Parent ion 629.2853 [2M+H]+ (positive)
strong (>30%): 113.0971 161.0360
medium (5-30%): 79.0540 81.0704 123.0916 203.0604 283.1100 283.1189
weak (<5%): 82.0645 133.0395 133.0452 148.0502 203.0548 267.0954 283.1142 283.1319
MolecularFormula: C16H18N4O3. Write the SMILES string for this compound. COC1(c2noc(-c3cccc4[nH]c(=O)[nH]c34)n2)CCCCC1. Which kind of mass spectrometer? Bruker timsTOF Pro 2. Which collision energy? 60 eV. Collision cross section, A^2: 250.0.
